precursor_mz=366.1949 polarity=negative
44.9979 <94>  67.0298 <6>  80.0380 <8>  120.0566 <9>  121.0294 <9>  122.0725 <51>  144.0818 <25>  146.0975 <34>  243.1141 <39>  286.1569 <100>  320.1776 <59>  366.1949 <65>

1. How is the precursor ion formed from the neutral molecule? [M-H]-
2. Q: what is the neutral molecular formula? C20H25N5O2
3. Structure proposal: O=C(NCc1ccc(C(=O)N2CCCCC2)cc1)N1CCn2cncc2C1
4. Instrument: Orbitrap ID-X, MSn scans merged into one pseudo-MS2
5. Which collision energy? stepped or merged NCE 15/20/40/60
